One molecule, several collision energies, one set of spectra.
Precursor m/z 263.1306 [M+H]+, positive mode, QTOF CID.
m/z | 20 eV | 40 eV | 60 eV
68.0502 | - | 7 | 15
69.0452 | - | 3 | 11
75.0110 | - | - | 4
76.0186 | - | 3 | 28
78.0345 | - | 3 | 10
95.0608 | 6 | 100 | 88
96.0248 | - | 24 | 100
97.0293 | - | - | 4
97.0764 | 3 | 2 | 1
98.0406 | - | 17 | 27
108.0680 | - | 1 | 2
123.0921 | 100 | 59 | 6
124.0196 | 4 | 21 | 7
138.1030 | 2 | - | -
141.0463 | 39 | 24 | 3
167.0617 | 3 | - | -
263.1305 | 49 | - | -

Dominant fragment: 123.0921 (C7H11N2+) at low energy, 96.0248 (C5H3FN+) at high energy.
Major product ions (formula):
141.0463 C6H6FN2O+, 124.0196 C6H3FNO+, 123.0921 C7H11N2+, 98.0406 C5H5FN+, 96.0248 C5H3FN+, 95.0608 C5H7N2+, 76.0186 C5H2N+, 69.0452 C3H5N2+
Based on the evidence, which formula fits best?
C13H15FN4O
SMILES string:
CCn1cc(C(C)NC(=O)c2cncc(F)c2)cn1
